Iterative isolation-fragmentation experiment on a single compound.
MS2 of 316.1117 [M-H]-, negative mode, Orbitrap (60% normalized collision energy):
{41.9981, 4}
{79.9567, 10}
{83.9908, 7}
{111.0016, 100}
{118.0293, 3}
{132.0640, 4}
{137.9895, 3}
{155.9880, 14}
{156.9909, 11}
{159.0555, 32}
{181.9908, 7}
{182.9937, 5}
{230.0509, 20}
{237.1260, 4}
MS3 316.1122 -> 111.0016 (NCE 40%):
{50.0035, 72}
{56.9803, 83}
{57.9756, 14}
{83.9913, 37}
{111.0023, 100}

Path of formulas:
C16H18N3O2S- -(C12H15NO2)-> C4H3N2S-
Q: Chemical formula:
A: C16H19N3O2S
Q: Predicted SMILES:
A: C1COCCN1Cc1cnc(NC(=O)c2cccc(C)c2)s1
